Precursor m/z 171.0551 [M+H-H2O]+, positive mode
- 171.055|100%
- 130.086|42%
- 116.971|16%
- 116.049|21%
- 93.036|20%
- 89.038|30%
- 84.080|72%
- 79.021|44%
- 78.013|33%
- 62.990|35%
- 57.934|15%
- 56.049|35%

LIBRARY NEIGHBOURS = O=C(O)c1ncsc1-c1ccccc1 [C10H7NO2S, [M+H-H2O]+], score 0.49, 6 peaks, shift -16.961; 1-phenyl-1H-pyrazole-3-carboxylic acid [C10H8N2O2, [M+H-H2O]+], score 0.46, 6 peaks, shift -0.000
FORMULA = C10H8N2O2
SMILES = c1cccc(-n2nccc2C(=O)O)c1
INSTRUMENT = Orbitrap ID-X
COLLISION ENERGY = merged NCE 20/30/60
